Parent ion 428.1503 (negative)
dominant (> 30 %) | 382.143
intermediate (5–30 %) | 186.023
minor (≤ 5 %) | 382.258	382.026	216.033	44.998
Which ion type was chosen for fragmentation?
[M+HCOO]-
Based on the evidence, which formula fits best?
C17H25N3O5S
Which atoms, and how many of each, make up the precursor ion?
C18H26N3O7S-
What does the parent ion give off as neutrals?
CH2O2 (formic acid from the adduct) to 382.143
What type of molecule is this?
Benzene and substituted derivatives / Benzenesulfonamides
Title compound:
Veralipride
Structure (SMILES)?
C=CCN1CCCC1CNC(=O)c1cc(S(N)(=O)=O)cc(OC)c1OC
Instrument:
Orbitrap ID-X
Energy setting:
20% (normalized)
